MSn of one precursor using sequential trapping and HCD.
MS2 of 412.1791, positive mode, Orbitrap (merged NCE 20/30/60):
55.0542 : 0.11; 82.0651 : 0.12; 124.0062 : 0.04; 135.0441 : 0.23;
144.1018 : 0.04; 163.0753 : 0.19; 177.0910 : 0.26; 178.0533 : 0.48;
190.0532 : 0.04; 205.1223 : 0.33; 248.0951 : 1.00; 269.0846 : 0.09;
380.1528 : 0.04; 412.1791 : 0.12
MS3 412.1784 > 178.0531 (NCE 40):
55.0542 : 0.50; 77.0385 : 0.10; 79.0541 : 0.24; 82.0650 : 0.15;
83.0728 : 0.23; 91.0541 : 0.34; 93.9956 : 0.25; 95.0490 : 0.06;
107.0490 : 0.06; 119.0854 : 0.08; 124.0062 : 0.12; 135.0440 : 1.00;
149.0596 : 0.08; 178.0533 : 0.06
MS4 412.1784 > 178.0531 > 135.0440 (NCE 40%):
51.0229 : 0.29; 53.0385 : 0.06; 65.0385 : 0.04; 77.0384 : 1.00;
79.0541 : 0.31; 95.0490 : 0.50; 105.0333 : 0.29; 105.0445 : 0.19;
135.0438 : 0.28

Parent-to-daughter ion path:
C20H30NO6S+ -(C14H18O3)-> C6H12NO3S+
Question: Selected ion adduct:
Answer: [M+H]+
Question: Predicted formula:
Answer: C20H29NO6S
Question: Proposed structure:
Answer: COC(=O)C1CCN(S(=O)(=O)CCCOc2cccc3c2OC(C)(C)C3)CC1
